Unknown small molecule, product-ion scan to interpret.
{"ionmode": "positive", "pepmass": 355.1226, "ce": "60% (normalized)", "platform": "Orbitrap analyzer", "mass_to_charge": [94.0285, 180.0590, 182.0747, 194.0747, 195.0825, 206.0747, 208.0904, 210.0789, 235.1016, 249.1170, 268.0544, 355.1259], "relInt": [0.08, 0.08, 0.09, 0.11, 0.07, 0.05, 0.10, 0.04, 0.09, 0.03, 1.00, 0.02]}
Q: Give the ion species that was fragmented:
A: [M+H]+
Q: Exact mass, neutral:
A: 354.1150
Q: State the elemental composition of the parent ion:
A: C18H19N4O2S+
Q: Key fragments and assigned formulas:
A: 268.0544 C14H10N3OS+; 210.0789 C13H10N2O+
Q: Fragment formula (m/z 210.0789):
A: C13H10N2O+
Q: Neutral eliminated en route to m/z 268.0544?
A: C4H9NO
Q: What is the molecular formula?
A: C18H18N4O2S
Q: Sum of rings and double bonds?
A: 12
Q: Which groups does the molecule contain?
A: amide; aniline nitrogen; benzene ring; pyridine
Q: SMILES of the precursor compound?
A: Cc1cc(-c2nc3ncccc3o2)ccc1NC(=S)NC(=O)C(C)C
